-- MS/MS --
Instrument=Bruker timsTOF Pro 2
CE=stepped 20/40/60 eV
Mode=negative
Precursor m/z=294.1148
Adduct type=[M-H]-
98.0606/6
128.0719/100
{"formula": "C15H18FNO4", "fragments": "128.0719 C6H10NO2-; 98.0606 C5H8NO-", "rdbe": "7", "groups": "carboxylic acid, amide, benzene ring, aryl fluoride", "smiles": "O=C(NCC(C(=O)O)c1ccc(F)cc1)C1CCOCC1"}
